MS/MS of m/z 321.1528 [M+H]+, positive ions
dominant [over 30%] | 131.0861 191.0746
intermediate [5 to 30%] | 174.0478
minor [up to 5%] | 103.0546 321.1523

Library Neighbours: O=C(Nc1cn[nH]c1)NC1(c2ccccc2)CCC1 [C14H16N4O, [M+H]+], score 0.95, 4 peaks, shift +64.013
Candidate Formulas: C13H19F3N4O2 (-1.5 ppm), C16H18F2N4O (+2.0 ppm), C12H23F3O6 (+2.7 ppm), C11H24F3N2O3P (-6.7 ppm), C13H24F4O2S (+6.9 ppm); 36 CHNOPSFCl formulas within 10 ppm
Formula: C16H18F2N4O
Fragments: 191.0746 C6H9F2N4O+; 174.0478 C6H6F2N3O+; 103.0546 C8H7+
Groups: urea, benzene ring, pyrazole
Name: 1-[1-(2,2-difluoroethyl)-1H-pyrazol-4-yl]-3-(1-phenylcyclobutyl)urea
Smiles: O=C(Nc1cnn(CC(F)F)c1)NC1(c2ccccc2)CCC1
Instrument: Bruker timsTOF Pro 2
Collision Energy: 20 eV
Ccs: 171.8
